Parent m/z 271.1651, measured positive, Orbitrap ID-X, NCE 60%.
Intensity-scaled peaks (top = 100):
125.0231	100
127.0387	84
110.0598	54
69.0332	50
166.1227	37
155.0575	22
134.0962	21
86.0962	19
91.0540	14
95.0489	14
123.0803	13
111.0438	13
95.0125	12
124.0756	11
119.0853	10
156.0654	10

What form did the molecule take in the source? [M+NH4]+
Possible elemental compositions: C11H21F2NOS (+0.3 ppm), C13H19NO4 (-0.5 ppm), C8H20ClN5O2 (+2.9 ppm), C7H20N5O3P (+3.5 ppm), C14H20FNS (+4.8 ppm)
Which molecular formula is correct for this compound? C13H19NO4
Exercise: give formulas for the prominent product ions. 127.0387 C6H7O3+, 125.0231 C6H5O3+, 110.0598 C6H8NO+
Likely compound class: Pyrans / Pyranones and derivatives
Structure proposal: c1(=O)cc(OC)cc(C(NC(C)=O)C(C)CC)o1
Annotated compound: Campyrone A
What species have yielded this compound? Aspergillus niger
